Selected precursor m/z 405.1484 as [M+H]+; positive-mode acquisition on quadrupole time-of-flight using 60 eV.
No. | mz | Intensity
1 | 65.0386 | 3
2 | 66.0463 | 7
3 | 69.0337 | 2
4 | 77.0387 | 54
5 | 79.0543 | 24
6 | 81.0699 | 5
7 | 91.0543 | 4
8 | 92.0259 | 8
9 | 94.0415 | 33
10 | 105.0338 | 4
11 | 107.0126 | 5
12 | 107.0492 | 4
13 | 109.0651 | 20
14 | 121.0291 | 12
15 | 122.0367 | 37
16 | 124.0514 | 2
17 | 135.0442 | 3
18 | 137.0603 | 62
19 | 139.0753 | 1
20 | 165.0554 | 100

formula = C20H24N2O5S
name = 1-(3,4-dimethoxybenzoyl)-4-(4-methylbenzenesulfonyl)piperazine
smiles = COc1ccc(C(=O)N2CCN(S(=O)(=O)c3ccc(C)cc3)CC2)cc1OC
